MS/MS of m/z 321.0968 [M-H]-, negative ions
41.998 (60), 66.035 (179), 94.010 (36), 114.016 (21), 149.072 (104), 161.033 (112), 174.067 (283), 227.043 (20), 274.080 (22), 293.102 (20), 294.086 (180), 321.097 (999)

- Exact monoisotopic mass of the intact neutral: 322.1041
- Proposed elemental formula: C15H13F3N4O
- Report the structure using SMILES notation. O=c1[nH]c(C2CC2)nc2c1CN(c1ccc(C(F)(F)F)cn1)C2
- Which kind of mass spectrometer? Orbitrap ID-X, MSn scans merged into one pseudo-MS2
- Which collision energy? merged NCE 20/40/45/60
